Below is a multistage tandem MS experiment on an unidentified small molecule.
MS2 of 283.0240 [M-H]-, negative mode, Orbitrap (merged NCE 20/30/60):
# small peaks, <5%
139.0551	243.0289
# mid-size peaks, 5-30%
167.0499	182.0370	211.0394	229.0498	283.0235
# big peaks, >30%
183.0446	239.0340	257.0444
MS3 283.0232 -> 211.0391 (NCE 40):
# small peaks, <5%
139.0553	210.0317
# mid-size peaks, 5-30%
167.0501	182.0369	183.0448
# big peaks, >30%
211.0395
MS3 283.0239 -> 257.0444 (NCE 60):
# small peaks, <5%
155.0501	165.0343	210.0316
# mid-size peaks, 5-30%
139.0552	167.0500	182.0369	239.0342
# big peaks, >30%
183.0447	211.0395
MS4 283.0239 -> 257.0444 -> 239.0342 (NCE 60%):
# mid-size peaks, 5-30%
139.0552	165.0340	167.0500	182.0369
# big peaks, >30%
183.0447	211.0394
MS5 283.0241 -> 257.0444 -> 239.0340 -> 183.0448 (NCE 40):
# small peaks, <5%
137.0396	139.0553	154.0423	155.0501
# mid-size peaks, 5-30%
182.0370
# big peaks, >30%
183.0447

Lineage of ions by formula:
C15H7O6- -(C2O3)-> C13H7O3-
FORMULA	C15H8O6
NP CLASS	Polyketides > Polycyclic aromatic polyketides > Anthraquinones and anthrones
SMILES	O=C(O)c1cc(O)c2c(c1)C(=O)c1cccc(O)c1C2=O
NAME	Rhein
MAIN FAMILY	Polygonaceae
